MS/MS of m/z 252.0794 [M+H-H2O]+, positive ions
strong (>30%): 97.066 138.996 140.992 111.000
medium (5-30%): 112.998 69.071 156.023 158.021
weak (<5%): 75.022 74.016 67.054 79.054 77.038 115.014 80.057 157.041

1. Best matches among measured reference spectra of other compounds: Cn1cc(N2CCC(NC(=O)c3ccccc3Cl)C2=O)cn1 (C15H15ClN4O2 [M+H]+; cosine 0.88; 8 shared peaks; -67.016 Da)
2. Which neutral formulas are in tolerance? C14H11F4N (-0.3 ppm), C9H17F2N3S2 (-1.9 ppm), C13H16ClNO3 (+3.0 ppm), C11H18ClF2NS (+3.8 ppm), C6H10F3N7O2 (-7.9 ppm); 27 CHNOPSFCl formulas within 10 ppm
3. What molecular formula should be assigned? C13H16ClNO3
4. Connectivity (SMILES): CCC(C)(CC(=O)O)NC(=O)c1ccccc1Cl
5. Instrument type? Bruker timsTOF Pro 2
6. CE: 40 eV
7. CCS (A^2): 150.5
